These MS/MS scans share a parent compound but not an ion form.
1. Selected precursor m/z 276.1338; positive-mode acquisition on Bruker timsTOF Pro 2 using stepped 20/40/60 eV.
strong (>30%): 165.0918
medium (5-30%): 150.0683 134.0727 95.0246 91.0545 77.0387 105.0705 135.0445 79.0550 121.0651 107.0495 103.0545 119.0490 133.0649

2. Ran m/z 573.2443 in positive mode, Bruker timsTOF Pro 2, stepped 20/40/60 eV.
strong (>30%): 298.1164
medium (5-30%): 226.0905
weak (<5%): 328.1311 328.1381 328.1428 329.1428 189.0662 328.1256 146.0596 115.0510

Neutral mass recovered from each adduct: 275.1265 from 276.1338 as [M+H]+, 275.1275 from 573.2443 as [2M+Na]+.
Give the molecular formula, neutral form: C14H17N3O3
MS2 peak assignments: from the [M+H]+ precursor, 165.0918 C10H13O2+; 105.0705 C8H9+; 95.0246 C4H3N2O+; 91.0545 C7H7+; 77.0387 C6H5+
Output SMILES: COc1ccc(CCNC(=O)c2cc[nH]n2)cc1OC
